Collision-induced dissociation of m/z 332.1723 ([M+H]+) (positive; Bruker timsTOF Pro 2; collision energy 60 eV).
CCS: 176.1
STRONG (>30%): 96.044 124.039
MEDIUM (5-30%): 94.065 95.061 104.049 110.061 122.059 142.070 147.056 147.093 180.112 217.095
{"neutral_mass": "331.1644", "formula": "C16H21N5O3", "smiles": "CCc1nc(C(=O)N2CCC(c3cc(O)nc(N(C)C)n3)C2)co1"}
